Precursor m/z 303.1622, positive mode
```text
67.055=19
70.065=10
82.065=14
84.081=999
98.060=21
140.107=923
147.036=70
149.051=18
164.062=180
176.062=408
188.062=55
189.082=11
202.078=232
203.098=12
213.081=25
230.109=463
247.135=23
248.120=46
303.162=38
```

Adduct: [M+H]+. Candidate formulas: C16H19FN4O (+2.1 ppm), C11H25F2N2O3P (-7.2 ppm), C9H24FN4O4P (+9.9 ppm); 24 CHNOPSFCl formulas within 10 ppm. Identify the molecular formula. C16H19FN4O. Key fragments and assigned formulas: 230.109 C13H13FN3+, 202.078 C11H9FN3+, 188.062 C10H7FN3+, 176.062 C9H7FN3+, 164.062 C8H7FN3+, 147.036 C8H4FN2+, 140.107 C8H14NO+, 84.081 C5H10N+. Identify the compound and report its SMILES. CCC(=O)NC1CCCN(c2ncnc3ccc(F)cc23)C1. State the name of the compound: N-[1-(6-fluoroquinazolin-4-yl)piperidin-3-yl]propanamide. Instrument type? Bruker timsTOF Pro 2. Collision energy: 40 eV. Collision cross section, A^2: 167.3.
